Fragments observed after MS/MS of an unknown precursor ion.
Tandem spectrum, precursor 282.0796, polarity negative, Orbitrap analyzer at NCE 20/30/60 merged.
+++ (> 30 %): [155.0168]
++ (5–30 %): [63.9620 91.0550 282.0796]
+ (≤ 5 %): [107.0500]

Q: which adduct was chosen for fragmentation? [M-H]-. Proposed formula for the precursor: C13H16NO4S-. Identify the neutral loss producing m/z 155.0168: C6H9NO2. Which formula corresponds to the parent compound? C13H17NO4S. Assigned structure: C(=O)(O)C1CCCCN1S(=O)(=O)c1ccc(C)cc1. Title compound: 1-(Toluene-4-sulfonyl)-piperidine-2-carboxylic acid.
